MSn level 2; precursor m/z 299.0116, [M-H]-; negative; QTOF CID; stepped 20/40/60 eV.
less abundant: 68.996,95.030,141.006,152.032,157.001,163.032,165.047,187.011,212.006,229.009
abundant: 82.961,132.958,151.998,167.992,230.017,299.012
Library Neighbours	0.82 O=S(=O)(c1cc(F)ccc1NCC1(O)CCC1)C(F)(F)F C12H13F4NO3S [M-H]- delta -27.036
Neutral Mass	300.0192
Candidate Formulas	C16H9ClO4 (-0.2 ppm), C7H11ClFN4O4P (-0.6 ppm), C9H8F4N2O3S (-1.0 ppm), C7H3ClF2N10 (-3.3 ppm), C13H6FN4O2P (-7.9 ppm); 70 CHNOPSFCl formulas within 10 ppm
Formula	C9H8F4N2O3S
Fragments	230.017 C8H7FN2O3S-, 229.009 C8H6FN2O3S-, 167.992 C7H3FNOS-, 157.001 C6H4FNOS-, 132.958 CF3O2S-
Smiles	NC(=O)CNc1ccc(F)cc1S(=O)(=O)C(F)(F)F
